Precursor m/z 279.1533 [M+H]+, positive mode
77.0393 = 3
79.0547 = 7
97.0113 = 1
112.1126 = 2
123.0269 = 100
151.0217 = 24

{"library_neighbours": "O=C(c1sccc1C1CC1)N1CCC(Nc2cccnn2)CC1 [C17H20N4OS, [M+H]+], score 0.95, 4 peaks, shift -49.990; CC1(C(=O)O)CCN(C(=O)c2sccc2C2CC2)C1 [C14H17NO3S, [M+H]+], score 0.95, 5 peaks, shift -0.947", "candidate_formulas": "C10H17F3N6 (-2.4 ppm), C15H22N2OS (+2.7 ppm), C13H24FO3P (+4.7 ppm); 18 CHNOPSFCl formulas within 10 ppm", "formula": "C15H22N2OS", "fragments": "151.0217 C8H7OS+; 123.0269 C7H7S+; 79.0547 C6H7+", "smiles": "CC(N)C1CCCN(C(=O)c2sccc2C2CC2)C1", "instrument": "Bruker timsTOF Pro 2", "collision_energy": "40 eV", "ccs": "164.9"}
